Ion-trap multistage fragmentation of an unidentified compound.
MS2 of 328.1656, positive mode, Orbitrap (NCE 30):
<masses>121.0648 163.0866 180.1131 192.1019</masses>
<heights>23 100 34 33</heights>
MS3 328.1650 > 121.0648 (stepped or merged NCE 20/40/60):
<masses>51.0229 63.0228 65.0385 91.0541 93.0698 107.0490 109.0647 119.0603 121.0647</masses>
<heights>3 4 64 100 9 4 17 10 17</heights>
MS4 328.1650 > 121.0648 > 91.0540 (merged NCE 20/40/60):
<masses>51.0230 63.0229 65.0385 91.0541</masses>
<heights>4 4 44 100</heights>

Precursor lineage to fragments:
C18H22N3O3+ -(C10H13N3O2)-> C8H9O+ -(CH2O)-> C7H7+
1. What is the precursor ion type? [M+H]+
2. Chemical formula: C18H21N3O3
3. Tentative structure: COc1ccccc1CC(=O)NCCn1nc(C2CC2)ccc1=O
